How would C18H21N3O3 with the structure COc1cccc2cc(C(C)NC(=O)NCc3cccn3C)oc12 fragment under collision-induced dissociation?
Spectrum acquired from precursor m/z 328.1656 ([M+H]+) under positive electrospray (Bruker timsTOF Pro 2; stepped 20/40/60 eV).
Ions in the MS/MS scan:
mz,intensity,formula
78.0340,23,C5H4N+
82.0659,40,C5H8N+
91.0547,39,C7H7+
93.0574,30,C6H7N+
94.0655,999,C6H8N+
109.0455,219,
115.0548,39,C9H7+
132.0567,35,C7H6N3+
144.0564,22,C8H6N3+
160.0528,51,
175.0762,296,C11H11O2+
218.0817,29,C12H12NO3+
Collision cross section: 177.7
